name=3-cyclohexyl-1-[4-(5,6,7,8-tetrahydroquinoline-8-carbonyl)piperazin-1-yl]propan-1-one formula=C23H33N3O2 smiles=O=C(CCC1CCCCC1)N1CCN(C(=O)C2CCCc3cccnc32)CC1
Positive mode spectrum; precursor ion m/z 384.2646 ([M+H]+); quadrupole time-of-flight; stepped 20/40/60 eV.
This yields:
87.0924 55
117.0582 142
132.0818 524
160.0767 248
246.1608 114
384.2665 999
Collision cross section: 193.7
